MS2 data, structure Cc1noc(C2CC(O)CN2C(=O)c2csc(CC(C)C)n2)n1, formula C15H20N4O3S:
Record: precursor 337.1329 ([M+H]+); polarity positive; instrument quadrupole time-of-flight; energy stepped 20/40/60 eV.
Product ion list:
    68.050 [0.04] <C4H6N+>
    82.066 [0.02]
    84.975 [0.02]
    99.027 [0.06]
    123.092 [0.06]
    140.053 [0.06] <C7H10NS+>
    168.049 [1.00] <C8H10NOS+>
    170.046 [0.06]
    186.059 [0.04]
    253.101 [0.29] <C12H17N2O2S+>
    255.098 [0.02]
    337.134 [0.26] <C15H21N4O3S+>
CCS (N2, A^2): 178.7
